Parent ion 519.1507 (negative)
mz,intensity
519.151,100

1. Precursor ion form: [M+Cl]-
2. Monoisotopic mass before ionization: 484.1828
3. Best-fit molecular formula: C25H31ClF2O5
4. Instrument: Orbitrap ID-X
5. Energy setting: NCE 20%
